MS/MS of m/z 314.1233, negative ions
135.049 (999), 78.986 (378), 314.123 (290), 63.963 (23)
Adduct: [M-H]-
Neutral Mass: 315.1304
Candidate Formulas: C15H22FNO3S (+0.4 ppm), C12H23F2NO4S (-3.2 ppm), C15H17N5O3 (-8.1 ppm); 36 CHNOPSFCl formulas within 10 ppm
Formula: C15H22FNO3S
Groups: amide, sulfone, benzene ring, aryl fluoride
Smiles: CC(C)CS(=O)(=O)CC(=O)NC(C)(C)c1cccc(F)c1
Instrument: Bruker timsTOF Pro 2
Collision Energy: 20 eV
Ccs: 172.9
